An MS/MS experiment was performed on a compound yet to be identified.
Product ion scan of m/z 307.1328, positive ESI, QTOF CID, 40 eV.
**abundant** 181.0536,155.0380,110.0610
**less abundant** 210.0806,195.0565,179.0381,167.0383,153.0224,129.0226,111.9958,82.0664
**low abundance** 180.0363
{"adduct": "[M+H]+", "precursor_ion": "C15H20ClN4O+", "formula": "C15H19ClN4O", "rdbe": "8", "smiles": "Cc1nc(CN2CCN(c3ccc(Cl)cn3)CC2)oc1C"}
